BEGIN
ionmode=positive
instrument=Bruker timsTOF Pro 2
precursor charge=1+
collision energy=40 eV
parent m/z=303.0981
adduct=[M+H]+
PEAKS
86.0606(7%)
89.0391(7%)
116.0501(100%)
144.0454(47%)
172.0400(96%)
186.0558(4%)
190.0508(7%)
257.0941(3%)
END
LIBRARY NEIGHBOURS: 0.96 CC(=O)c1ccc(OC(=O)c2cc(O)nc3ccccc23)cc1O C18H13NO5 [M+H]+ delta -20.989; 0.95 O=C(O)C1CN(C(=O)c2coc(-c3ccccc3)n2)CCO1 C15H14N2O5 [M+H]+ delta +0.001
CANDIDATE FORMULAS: C14H20FO2PS (+0.9 ppm), C15H14N2O5 (+1.8 ppm), C7H19ClN6O3S (-6.5 ppm), C12H18N2O5S (-9.3 ppm); 51 CHNOPSFCl formulas within 10 ppm
FORMULA: C15H14N2O5
FRAGMENTS: 186.0558 C11H8NO2+, 172.0400 C10H6NO2+, 144.0454 C9H6NO+, 116.0501 C8H6N+, 86.0606 C4H8NO+
GROUPS: carboxylic acid; amide; benzene ring; morpholine
SMILES: O=C(O)C1COCCN1C(=O)c1coc(-c2ccccc2)n1
NAME: 4-(2-phenyl-1,3-oxazole-4-carbonyl)morpholine-3-carboxylic acid
